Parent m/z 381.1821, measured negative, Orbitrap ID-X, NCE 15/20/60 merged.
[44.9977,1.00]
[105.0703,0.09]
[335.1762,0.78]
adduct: [M+HCOO]-
formula: C21H24N2O2
fragments: 335.1762 C21H23N2O2-; 105.0703 C8H9-
smiles: Cc1cccc(CC(=O)Nc2ccc(C)c(N3CCCCC3=O)c2)c1
